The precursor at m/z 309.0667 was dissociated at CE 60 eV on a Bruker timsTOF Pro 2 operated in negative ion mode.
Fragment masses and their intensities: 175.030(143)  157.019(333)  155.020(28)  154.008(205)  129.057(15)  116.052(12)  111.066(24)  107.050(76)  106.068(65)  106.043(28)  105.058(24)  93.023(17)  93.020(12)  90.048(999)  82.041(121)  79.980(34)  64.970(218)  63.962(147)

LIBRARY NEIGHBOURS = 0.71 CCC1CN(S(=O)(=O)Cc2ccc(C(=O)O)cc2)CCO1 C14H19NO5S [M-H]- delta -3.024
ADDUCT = [M-H]-
FORMULA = C12H14N4O4S
FRAGMENTS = 175.030 C4H7N4O2S-; 157.019 C4H5N4OS-; 107.050 C7H7O-; 90.048 C7H6-; 82.041 C3H4N3-; 79.980 H2NO2S-; 64.970 HO2S-; 63.962 O2S-
GROUPS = carboxylic acid, sulfonamide, benzene ring
SMILES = Cc1cc(S(=O)(=O)NCc2nncn2C)ccc1C(=O)O
